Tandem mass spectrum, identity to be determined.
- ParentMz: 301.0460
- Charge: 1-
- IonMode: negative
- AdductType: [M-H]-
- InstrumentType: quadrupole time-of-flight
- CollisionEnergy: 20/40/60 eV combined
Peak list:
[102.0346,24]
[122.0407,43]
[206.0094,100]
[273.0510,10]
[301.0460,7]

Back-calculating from [M-H]-, 301.0460 + 1.0073 yields a neutral mass of 302.0533 Da.
Mass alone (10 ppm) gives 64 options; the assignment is C12H12F2N2O3S, error -1.3 ppm, RDBE 7.
Key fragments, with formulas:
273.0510 C11H11F2N2O2S-, loss of carbon monoxide (CO)
206.0094 C7H6F2NO2S-, loss of C5H5NO
The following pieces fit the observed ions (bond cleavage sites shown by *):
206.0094 *NS(=O)(=O)c1ccc(C(F)F)cc1
Everything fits 4-(difluoromethyl)-N-[2-(1,2-oxazol-4-yl)ethyl]benzene-1-sulfonamide, C12H12F2N2O3S, SMILES O=S(=O)(NCCc1cnoc1)c1ccc(C(F)F)cc1.
